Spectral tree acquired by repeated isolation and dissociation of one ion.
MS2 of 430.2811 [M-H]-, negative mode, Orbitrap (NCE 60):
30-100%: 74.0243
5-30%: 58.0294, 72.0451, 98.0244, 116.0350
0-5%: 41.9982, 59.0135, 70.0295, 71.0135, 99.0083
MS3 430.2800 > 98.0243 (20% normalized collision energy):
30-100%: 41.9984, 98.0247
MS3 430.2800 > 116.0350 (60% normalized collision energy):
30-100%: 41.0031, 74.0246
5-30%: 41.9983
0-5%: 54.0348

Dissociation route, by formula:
C22H40NO7- -(C18H36O5)-> C4H4NO2-
C22H40NO7- -(C18H34O4)-> C4H6NO3-
Give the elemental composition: C22H41NO7. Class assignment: Lipids and lipid-like molecules > Sphingolipids > Ceramides. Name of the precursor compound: Sphingofungin D. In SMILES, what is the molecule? CCCCCCC(O)CCCCCCC=CC(O)C(O)C(O)C(NC(C)=O)C(=O)O. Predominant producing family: Trichocomaceae.
